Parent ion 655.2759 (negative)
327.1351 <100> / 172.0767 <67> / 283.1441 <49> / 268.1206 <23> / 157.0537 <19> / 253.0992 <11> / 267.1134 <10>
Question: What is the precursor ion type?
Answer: [2M-H]-
Question: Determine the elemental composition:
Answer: C18H20N2O4
Question: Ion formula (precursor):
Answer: C36H39N4O8-
Question: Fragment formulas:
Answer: 327.1351 C18H19N2O4-, 283.1441 C17H19N2O2-, 267.1134 C16H15N2O2-, 253.0992 C15H13N2O2-, 172.0767 C11H10NO-
Question: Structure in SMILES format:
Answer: Cc1nc2ccc(OC)cc2cc1C(=O)N1CCC(C(=O)O)CC1
Question: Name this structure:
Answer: 1-(6-methoxy-2-methylquinoline-3-carbonyl)piperidine-4-carboxylic acid
Question: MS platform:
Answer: Bruker timsTOF Pro 2
Question: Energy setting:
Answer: 60 eV
Question: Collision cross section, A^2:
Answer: 251.6
